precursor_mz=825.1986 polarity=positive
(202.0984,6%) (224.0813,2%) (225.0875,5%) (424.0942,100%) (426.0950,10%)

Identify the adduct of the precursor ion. [2M+Na]+. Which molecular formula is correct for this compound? C19H19N3O5S. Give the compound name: methyl 3-[(1,5-dimethyl-3-oxo-2-phenyl-2,3-dihydro-1H-pyrazol-4-yl)sulfamoyl]benzoate. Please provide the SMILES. COC(=O)c1cccc(S(=O)(=O)Nc2c(C)n(C)n(-c3ccccc3)c2=O)c1. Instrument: Bruker timsTOF Pro 2. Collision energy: 40 eV. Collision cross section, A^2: 265.3.
